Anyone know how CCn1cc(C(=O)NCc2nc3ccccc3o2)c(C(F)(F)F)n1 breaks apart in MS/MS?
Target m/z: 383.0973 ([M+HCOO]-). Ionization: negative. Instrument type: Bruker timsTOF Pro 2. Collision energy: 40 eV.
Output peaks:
118.0303 100
163.0483 36
173.0354 31
201.0153 4
230.0542 50
241.0417 8
289.0543 32
309.0601 20
